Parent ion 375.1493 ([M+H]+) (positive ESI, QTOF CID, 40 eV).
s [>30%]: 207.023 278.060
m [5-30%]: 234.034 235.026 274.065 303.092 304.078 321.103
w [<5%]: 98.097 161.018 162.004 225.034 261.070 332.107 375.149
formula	C18H22N4O3S
smiles	NS(=O)(=O)c1cccc2c(C(=O)N3CCN(CC4CC4)CC3)nccc12
